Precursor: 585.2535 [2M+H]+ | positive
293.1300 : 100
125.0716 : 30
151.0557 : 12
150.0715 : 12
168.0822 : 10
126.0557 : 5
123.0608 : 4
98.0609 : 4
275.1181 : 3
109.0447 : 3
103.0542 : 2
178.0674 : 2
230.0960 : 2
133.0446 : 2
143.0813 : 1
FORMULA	C15H17FN2O3
DIAGNOSTIC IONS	109.0447 = fluorobenzyl
SMILES	O=C1CC(C(=O)NC2(c3ccccc3F)COC2)CCN1
INSTRUMENT	Bruker timsTOF Pro 2
COLLISION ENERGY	stepped 20/40/60 eV
CCS	228.3
